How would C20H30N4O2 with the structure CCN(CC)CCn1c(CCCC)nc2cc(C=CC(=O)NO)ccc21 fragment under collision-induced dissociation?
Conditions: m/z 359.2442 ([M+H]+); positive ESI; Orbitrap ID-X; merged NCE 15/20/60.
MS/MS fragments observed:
mz	44.0493	72.0804	100.1117	359.2435
Abundance	0.13	0.23	1.00	0.22
ion	C2H6N+	C4H10N+	C6H14N+	C20H31N4O2+
